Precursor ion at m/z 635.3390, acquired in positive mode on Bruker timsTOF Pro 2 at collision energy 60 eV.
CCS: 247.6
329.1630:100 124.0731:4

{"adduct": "[2M+Na]+", "formula": "C17H23FN2O2", "fragments": "124.0731 C5H11NNaO+", "smiles": "O=C(NCC(O)C1CC1)NCC1(c2ccc(F)cc2)CCC1"}
